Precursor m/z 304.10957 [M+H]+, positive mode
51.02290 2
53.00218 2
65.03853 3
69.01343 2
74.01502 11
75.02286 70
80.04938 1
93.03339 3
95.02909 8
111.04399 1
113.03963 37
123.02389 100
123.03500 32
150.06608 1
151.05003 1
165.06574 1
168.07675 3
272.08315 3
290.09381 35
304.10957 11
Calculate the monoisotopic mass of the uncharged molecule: 303.1019
Determine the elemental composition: C15H14FN3O3
State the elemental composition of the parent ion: C15H15FN3O3+
Product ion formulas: 290.09381 C14H13FN3O3+, 123.02389 C7H4FO+, 95.02909 C6H4F+, 75.02286 C6H3+
Key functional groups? ester; amide; methoxy; benzene ring; pyrazole; aryl fluoride
2D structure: COC(=O)c1n[nH]c2c1CN(C(=O)c1ccccc1F)CC2
MS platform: Orbitrap ID-X, MSn scans merged into one pseudo-MS2
Which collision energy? merged NCE 20/30/40/60
